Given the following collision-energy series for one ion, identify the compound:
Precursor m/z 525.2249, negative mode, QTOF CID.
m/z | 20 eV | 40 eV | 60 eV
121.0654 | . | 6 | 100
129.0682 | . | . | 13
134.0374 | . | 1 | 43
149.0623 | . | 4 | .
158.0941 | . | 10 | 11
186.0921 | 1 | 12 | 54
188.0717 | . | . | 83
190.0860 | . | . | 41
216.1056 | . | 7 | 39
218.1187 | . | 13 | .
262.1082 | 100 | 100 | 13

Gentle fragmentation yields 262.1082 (C14H16NO4-) as the main ion, while stronger fragmentation makes 121.0654 (C8H9O-) the main ion.
Q: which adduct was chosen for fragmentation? [2M-H]-
Top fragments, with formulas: 262.1082 C14H16NO4-; 190.0860 C11H12NO2-; 188.0717 C11H10NO2-; 186.0921 C12H12NO-; 134.0374 C8H6O2-; 121.0654 C8H9O-
MolecularFormula: C14H17NO4
Molecular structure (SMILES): COCc1ccc(C(=O)N2CCCC2C(=O)O)cc1
